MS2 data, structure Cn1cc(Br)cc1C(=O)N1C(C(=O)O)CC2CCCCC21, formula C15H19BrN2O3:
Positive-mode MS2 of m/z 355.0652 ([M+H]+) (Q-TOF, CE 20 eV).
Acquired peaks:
185.9557:100[C6H5BrNO+] 355.0660:27[C15H20BrN2O3+] 124.1128:24[C8H14N+] 309.0599:12[C14H18BrN2O+] 168.1030:7[C9H14NO2+] 159.9764:3[C5H7BrN+] 196.0977:3[C10H14NO3+]
Ion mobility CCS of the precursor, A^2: 172.0
